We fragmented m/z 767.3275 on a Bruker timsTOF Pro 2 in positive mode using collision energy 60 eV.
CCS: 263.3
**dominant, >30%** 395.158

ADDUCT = [2M+Na]+
NEUTRAL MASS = 372.1685
FORMULA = C20H24N2O5
